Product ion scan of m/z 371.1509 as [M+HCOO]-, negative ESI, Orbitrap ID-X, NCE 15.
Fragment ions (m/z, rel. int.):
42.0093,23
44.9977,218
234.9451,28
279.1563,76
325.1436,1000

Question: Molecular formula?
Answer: C13H22N6O2S
Question: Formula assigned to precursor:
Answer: C14H23N6O4S-
Question: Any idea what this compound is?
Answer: N-(3-Azidopropyl)biotinamide
Question: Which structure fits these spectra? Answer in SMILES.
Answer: [N-]=[N+]=NCCCNC(=O)CCCCC1SCC2NC(=O)NC21
